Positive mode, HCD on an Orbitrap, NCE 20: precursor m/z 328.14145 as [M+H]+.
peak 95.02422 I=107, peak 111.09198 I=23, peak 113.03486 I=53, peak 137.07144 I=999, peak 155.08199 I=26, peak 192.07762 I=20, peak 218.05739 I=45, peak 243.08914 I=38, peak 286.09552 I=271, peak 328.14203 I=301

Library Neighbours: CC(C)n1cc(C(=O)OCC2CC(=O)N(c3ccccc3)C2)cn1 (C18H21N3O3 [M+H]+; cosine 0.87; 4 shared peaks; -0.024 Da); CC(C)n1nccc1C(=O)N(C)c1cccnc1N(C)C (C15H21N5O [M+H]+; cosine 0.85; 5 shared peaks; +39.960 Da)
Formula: C16H17N5O3
Precursor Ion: C16H18N5O3+
Neutral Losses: C3H6 (propene) to 286.09552
Smiles: COc1cccc(-c2nnc(NC(=O)c3ccnn3C(C)C)o2)c1
